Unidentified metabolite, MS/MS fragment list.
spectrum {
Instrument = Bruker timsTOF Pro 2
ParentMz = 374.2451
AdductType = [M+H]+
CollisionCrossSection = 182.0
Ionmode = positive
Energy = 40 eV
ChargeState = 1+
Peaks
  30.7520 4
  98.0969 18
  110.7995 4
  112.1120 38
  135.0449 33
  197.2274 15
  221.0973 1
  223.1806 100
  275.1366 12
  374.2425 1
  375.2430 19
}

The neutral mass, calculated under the [M+H]+ assumption, is 374.2451 - 1.0073 = 373.2378 Da.
Searched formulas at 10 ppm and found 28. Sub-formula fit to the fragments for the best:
C18H32FN3O4 +0.4 ppm, 84%
C21H31N3O3 +3.4 ppm, 89%
C16H32ClN7O +5.7 ppm, 89%
C15H32N7O2P +6.2 ppm, 89%
Coverage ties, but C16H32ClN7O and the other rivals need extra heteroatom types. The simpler C21H31N3O3 is right (+3.4 ppm; RDBE 8).
Major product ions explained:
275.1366 C15H19N2O3+, loss of C6H13N
223.1806 C13H23N2O+, loss of C8H9NO2
135.0449 C8H7O2+, loss of C13H25N3O
112.1120 C7H14N+, loss of C14H18N2O3
98.0969 C6H12N+, loss of C15H20N2O3
Bond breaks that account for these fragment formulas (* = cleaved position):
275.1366 *CC1CCCN(C(=O)NCc2cccc3c2OCO3)C1
223.1806 *C(=O)N1CCCC(CN2CCC(C)CC2)C1
135.0449 *Cc1cccc2c1OCO2
112.1120 *CN1CCC(C)CC1
The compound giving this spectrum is N-[(1,3-dioxaindan-4-yl)methyl]-3-[(4-methylpiperidin-1-yl)methyl]piperidine-1-carboxamide, C21H31N3O3, SMILES CC1CCN(CC2CCCN(C(=O)NCc3cccc4c3OCO4)C2)CC1.
